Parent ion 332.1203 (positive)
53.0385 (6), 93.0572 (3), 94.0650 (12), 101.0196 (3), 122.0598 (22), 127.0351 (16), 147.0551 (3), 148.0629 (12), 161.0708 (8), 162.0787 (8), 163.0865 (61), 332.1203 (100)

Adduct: [M+H]+
Formula: C17H15F2N3O2
Fragments: 163.0865 C9H11N2O+; 162.0787 C9H10N2O+; 161.0708 C9H9N2O+; 148.0629 C8H8N2O+; 127.0351 C7H5F2+
Smiles: Cn1ccc2c(cc(C(=O)NCc3cc(F)cc(F)c3)n2C)c1=O
Name: N-[(3,5-DIFLUOROPHENYL)METHYL]-1,5-DIMETHYL-4-OXO-1H,4H,5H-PYRROLO[3,2-C]PYRIDINE-2-CARBOXAMIDE
Instrument: Orbitrap ID-X, MSn scans merged into one pseudo-MS2
Collision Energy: NCE 20/40/60 merged
